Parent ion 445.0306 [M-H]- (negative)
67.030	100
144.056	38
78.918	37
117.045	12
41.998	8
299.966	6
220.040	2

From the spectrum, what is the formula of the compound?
C22H15BrN4O2
Do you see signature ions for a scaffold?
78.918 = bromide; 41.998 = cyanate
Name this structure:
N-[4-(4-bromobenzoyl)phenyl]-6-(1H-pyrazol-1-yl)nicotinamide
Proposed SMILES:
O=C(Nc1ccc(C(=O)c2ccc(Br)cc2)cc1)c1ccc(-n2cccn2)nc1
Instrument:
Orbitrap ID-X
CE:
60% (normalized)
